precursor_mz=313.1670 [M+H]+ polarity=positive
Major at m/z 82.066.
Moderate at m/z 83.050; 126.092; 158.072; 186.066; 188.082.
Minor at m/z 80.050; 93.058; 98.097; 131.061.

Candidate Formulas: C17H20N4O2 (+3.5 ppm), C12H26FN2O4P (-5.4 ppm), C14H24ClF3N2 (+5.5 ppm), C10H17FN10O (+8.5 ppm); 31 CHNOPSFCl formulas within 10 ppm
Formula: C17H20N4O2
Fragments: 188.082 C10H10N3O+, 186.066 C10H8N3O+, 158.072 C9H8N3+, 126.092 C7H12NO+, 83.050 C5H7O+, 82.066 C5H8N+, 80.050 C5H6N+
Groups: amide, secondary amine, benzene ring, piperidine
Smiles: O=C(CC1CCNCC1)Nc1ccc(Oc2cnccn2)cc1
Instrument: Bruker timsTOF Pro 2
Collision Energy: 40 eV
Ccs: 187.3
